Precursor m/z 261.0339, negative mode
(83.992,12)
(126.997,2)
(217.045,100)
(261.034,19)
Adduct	[M-H]-
Candidate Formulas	C12H10N2O3S (-0.1 ppm), C7H5F3N6O2 (-5.5 ppm), C13H11O4P (+6.4 ppm), C9H12Cl2N4O (+9.0 ppm); 44 CHNOPSFCl formulas within 10 ppm
Formula	C12H10N2O3S
Neutral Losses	CO2 (carbon dioxide) to 217.045
Smiles	Cc1ccc(NC(=O)c2cscn2)cc1C(=O)O
Instrument	Bruker timsTOF Pro 2
Collision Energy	stepped 20/40/60 eV
Ccs	166.2
